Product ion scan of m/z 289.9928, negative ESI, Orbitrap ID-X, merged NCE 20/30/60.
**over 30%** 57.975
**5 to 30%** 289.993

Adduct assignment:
[M-H]-
Candidate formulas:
C11H8F3NOS2 (+0.5 ppm), C9H11ClN3O2PS (+0.9 ppm), C6HClF3N9 (+1.8 ppm), C7H12Cl2FN3O2S (-3.6 ppm), C7H9Cl2F2N3O3 (+4.0 ppm); 27 CHNOPSFCl formulas within 5 ppm
Best-fit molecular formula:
C11H8F3NOS2
Can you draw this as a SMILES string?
O=C1NC(=S)SC1Cc1ccc(C(F)(F)F)cc1
